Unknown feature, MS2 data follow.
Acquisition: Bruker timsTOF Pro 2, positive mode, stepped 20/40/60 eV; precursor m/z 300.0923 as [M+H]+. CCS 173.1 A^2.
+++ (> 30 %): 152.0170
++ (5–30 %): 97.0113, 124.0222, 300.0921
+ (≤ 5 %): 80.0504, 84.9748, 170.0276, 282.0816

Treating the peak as [M+H]+ leaves a neutral of 300.0923 - 1.0073 = 299.0850 Da.
Of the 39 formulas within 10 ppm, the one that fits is C14H13N5OS (+3.2 ppm, RDBE 11).
Fragment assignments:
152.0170 C7H6NOS+, loss of C7H8N4
124.0222 C6H6NS+, loss of C8H8N4O
Putative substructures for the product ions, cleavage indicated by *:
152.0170 *C(=O)c1csc(C2CC2)n1
124.0222 *c1csc(C2CC2)n1
Result: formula C14H13N5OS, SMILES N#Cc1c(C2CC2)n[nH]c1NC(=O)c1csc(C2CC2)n1
